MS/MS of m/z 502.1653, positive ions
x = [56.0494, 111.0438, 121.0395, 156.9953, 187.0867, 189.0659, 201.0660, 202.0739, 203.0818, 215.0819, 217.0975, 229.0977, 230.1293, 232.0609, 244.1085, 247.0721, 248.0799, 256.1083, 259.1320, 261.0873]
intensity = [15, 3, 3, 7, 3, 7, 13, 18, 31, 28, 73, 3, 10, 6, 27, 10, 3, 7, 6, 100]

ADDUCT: [M+H]+
NEUTRAL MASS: 501.1570
FORMULA: C24H27N3O7S
FRAGMENTS: 261.0873 C13H13N2O4+, 244.1085 C13H14N3O2+, 230.1293 C13H16N3O+, 217.0975 C12H13N2O2+, 215.0819 C12H11N2O2+, 203.0818 C11H11N2O2+, 201.0660 C11H9N2O2+, 56.0494 C3H6N+
SMILES: c1(OCC(=O)O)cc(N2CCN(S(=O)(=O)c3ccc(OC(C)C)cc3)CC2)ccc1-c1ncco1
NAME: Asapiprant
INSTRUMENT: Orbitrap ID-X
COLLISION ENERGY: NCE 60
